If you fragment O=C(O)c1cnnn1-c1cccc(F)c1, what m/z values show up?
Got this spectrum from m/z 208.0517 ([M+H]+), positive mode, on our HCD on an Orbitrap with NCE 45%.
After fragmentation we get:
strong (>30%): 96.0366 [C6H5F+] 109.0445 [C7H6F+] 113.0394 123.0349
medium (5-30%): 69.0080 75.0226 [C6H3+] 83.0288 89.0383 95.0289 [C6H4F+] 97.0445 [C6H6F+] 107.0289 110.0398 122.0397 134.0397 135.0349 135.0476 162.0346 164.0616 [C8H7FN3+] 190.0407 [C9H5FN3O+] 208.0513 [C9H7FN3O2+]
